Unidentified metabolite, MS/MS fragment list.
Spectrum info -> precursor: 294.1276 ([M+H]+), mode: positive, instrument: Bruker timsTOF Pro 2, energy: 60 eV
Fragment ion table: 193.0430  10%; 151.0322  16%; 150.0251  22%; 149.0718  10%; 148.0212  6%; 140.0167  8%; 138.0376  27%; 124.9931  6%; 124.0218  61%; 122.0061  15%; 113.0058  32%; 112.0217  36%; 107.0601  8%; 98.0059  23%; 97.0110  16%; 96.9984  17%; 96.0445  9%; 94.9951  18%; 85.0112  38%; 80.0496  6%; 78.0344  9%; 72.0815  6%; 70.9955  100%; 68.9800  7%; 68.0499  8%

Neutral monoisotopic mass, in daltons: 293.1198. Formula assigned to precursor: C14H20N3O2S+. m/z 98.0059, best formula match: C4H4NS+. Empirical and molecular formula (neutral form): C14H19N3O2S. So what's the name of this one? N-{2-[4-(5-methyl-1,2-oxazol-4-yl)-1,3-thiazol-2-yl]ethyl}-N-(propan-2-yl)acetamide. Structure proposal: CC(=O)N(CCc1nc(-c2cnoc2C)cs1)C(C)C.
